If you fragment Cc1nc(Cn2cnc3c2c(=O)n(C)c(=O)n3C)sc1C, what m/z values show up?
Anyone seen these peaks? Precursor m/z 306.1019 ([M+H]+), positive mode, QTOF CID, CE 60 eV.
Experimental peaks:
86.0189:100,126.0376:79 <C6H8NS+>,70.9956:39,85.0113:21,99.0268:5,81.0449:4
